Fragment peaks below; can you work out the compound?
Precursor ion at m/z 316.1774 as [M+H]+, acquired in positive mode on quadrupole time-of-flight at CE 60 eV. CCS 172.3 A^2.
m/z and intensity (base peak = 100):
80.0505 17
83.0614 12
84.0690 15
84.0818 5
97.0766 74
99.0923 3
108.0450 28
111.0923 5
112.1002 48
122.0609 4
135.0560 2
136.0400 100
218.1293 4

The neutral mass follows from [M+H]+ as 316.1774 - 1.0073 = 315.1701 Da.
Of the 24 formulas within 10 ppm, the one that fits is C16H21N5O2 (+1.9 ppm, RDBE 9).
Explained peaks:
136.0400 C7H6NO2+, loss of C9H16N4
112.1002 C6H12N2+, loss of C10H10N3O2
111.0923 C6H11N2+, loss of C10H11N3O2
108.0450 C6H6NO+, loss of C10H16N4O
97.0766 C5H9N2+, loss of C11H13N3O2
84.0818 C5H10N+, loss of C11H12N4O2
84.0690 C4H8N2+, loss of C12H14N3O2
83.0614 C4H7N2+, loss of C12H15N3O2
80.0505 C5H6N+, loss of C11H16N4O2
In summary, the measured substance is CCN1CCN(C(=O)c2ccc(C)[nH]c2=O)CC1c1ncc[nH]1, of composition C16H21N5O2.
